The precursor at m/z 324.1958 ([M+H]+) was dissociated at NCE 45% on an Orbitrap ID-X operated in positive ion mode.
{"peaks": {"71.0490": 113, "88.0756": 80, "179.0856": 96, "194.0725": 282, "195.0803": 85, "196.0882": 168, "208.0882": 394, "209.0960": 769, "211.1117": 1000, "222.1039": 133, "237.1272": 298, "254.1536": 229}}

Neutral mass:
323.1885
Lost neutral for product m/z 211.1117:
C6H11NO
What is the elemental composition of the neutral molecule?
C21H25NO2
Enter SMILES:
CCCC(=O)N1CCc2c(-c3ccc(OC)cc3)cccc2C1C
Name:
1-[5-(4-METHOXYPHENYL)-1-METHYL-1,2,3,4-TETRAHYDROISOQUINOLIN-2-YL]BUTAN-1-ONE
